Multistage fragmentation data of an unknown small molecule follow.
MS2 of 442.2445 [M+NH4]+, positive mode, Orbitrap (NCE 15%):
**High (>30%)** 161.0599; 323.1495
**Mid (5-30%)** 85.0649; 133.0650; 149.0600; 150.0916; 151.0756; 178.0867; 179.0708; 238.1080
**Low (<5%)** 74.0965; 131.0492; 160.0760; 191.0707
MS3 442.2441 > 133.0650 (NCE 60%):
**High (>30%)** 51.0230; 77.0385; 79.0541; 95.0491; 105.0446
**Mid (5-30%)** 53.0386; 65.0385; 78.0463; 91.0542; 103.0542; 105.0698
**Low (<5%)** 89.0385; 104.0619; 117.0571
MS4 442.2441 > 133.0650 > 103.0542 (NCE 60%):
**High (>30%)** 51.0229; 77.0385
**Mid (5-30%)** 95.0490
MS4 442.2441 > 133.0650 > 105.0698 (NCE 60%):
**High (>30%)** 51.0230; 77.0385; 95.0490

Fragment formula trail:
C22H36NO8+ -(C13H27NO7)-> C9H9O+ -(CH2O)-> C8H7+
C22H36NO8+ -(C13H27NO7)-> C9H9O+ -(CO)-> C8H9+
{"formula": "C22H32O8", "class": "Monoterpenoids", "np_class": "Terpenoids; Monoterpenoids", "smiles": "CC(=O)OC1CC2C(COC(=O)CC(C)C)=COC(OC(=O)CC(C)C)C2C12CO2", "name": "Didrovaltrate"}
